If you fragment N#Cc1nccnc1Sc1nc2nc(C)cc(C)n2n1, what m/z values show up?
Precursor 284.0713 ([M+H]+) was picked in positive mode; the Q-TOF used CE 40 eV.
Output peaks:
148.0748/999 C7H8N4+,107.0611/505,121.0639/234,225.0890/170,106.0534/90,120.0563/52,134.0716/48,93.0330/45,180.0471/41 C7H8N4S+,284.0715/40 C12H10N7S+,137.0049/29 C5H3N3S+,243.0580/27,67.0302/25,108.0565/23,105.0453/22,125.0718/21,199.0864/21,94.0533/21,80.0505/21
CCS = 162.1
